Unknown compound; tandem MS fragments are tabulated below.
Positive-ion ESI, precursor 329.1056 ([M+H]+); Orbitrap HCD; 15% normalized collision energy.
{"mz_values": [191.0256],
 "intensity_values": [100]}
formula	C18H17ClN2O2
smiles	Clc1ccc(-c2ccc(CNCCOc3ccccn3)o2)cc1
